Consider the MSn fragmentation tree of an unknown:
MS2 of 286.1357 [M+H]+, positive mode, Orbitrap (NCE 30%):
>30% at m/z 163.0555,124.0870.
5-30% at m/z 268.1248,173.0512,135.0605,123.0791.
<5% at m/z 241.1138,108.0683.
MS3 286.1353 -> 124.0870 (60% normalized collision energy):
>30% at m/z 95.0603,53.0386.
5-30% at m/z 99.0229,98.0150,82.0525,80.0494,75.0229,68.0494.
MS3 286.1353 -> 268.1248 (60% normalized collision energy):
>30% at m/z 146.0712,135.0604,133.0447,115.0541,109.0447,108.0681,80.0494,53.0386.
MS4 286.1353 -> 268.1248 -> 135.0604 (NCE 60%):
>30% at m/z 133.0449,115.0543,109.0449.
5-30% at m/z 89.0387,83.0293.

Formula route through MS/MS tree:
C16H17FN3O+ -(C10H7FO)-> C6H10N3+
C16H17FN3O+ -(H2O)-> C16H15FN3+ -(C7H7N3)-> C9H8F+
Give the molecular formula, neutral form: C16H16FN3O. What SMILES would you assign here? N(Cc1cc(C)ncn1)C(=O)C1CC1c1ccc(F)cc1.
